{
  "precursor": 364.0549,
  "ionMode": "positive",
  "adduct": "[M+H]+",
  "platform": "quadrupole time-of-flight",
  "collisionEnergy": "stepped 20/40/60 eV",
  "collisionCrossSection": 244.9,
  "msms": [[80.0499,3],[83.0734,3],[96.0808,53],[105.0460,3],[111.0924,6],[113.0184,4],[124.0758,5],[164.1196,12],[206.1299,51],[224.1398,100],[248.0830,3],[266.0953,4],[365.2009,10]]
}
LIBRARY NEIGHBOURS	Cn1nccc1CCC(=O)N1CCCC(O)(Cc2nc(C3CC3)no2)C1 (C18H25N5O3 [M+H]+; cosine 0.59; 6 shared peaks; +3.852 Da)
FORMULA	C17H18BrNO3
PRECURSOR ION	C17H19BrNO3+
FRAGMENTS	266.0953 C17H14O3+, 248.0830 C17H12O2+, 124.0758 C7H10NO+
SMILES	Cc1occc1C(=O)NC1(c2ccc(Br)cc2)CCOCC1
